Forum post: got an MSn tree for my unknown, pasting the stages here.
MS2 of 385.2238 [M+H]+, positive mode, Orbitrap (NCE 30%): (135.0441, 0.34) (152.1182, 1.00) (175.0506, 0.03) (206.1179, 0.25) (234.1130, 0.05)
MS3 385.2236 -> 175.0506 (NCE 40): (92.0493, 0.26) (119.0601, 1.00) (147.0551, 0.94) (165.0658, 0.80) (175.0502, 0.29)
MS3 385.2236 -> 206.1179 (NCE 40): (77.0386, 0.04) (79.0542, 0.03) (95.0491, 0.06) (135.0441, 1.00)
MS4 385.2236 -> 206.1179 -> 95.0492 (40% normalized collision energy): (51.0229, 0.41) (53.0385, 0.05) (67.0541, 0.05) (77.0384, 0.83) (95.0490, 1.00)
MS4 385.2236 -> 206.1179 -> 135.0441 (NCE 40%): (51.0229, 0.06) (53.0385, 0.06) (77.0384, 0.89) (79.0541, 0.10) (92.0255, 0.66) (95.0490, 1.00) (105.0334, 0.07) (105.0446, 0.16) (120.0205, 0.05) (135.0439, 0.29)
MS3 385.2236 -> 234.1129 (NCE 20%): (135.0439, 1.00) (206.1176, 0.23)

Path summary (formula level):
C21H29N4O3+ -(C12H22N2O)-> C9H7N2O2+
C21H29N4O3+ -(C9H13N3O)-> C12H16NO2+ -(C6H9NO)-> C6H7O+
C21H29N4O3+ -(C9H13N3O)-> C12H16NO2+ -(C4H9N)-> C8H7O2+
C21H29N4O3+ -(C8H13N3)-> C13H16NO3+
formula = C21H28N4O3
smiles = COc1ccccc1C(=O)NC(C(=O)N1CCC(c2nccn2C)C1)C(C)C
